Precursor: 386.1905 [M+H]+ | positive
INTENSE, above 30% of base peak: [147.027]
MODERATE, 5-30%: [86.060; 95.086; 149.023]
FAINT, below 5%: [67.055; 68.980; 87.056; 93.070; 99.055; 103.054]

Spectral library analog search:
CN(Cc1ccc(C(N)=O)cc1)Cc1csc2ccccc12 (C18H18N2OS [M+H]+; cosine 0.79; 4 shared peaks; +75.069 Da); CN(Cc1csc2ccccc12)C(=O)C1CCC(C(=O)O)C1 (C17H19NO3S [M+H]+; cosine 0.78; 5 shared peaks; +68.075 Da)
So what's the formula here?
C21H27N3O2S
Product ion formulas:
147.027 C9H7S+; 99.055 C4H7N2O+; 95.086 C7H11+; 87.056 C3H7N2O+; 86.060 C4H8NO+
What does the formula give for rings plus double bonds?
10
Connectivity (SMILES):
CC(=O)N1CCN(C(=O)NCc2csc3ccccc23)CC12CCCCC2
Which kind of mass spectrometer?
Bruker timsTOF Pro 2
CE:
60 eV
Collision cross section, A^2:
192.1
